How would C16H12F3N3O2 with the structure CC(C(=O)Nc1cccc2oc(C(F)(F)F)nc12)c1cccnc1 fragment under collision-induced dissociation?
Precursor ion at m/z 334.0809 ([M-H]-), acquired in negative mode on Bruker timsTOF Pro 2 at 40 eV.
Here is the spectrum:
intense | 201.0280 [C8H4F3N2O-], 106.0662 [C7H8N-], 181.0219 [C8H3F2N2O-]
moderate | 227.0057 [C9H2F3N2O2-], 161.0154 [C8H2FN2O-], 274.0617 [C16H8N3O2-], 200.0216, 264.0767 [C15H10N3O2-], 246.0720, 159.0183, 133.0192, 246.0636
Ion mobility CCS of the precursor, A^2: 174.9
